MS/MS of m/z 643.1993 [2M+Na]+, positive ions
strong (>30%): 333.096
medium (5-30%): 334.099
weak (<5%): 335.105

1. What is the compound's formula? C16H14N4O3
2. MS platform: Bruker timsTOF Pro 2
3. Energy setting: stepped 20/40 eV
4. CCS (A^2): 238.1
